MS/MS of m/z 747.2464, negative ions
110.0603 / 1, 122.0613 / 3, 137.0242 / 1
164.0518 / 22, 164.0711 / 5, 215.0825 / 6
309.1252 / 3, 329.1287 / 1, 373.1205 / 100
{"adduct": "[2M-H]-", "neutral_mass": "374.1278", "formula": "C19H19FN2O5", "fragments": "373.1205 C19H18FN2O5-, 215.0825 C12H11N2O2-, 164.0711 C9H10NO2-, 164.0518 C9H7FNO-, 122.0613 C7H8NO-", "smiles": "Cc1oc(CNC(=O)CCN2C(=O)CCc3cc(F)ccc32)cc1C(=O)O", "instrument": "Bruker timsTOF Pro 2", "collision_energy": "20/40/60 eV combined", "ccs": "273.3"}
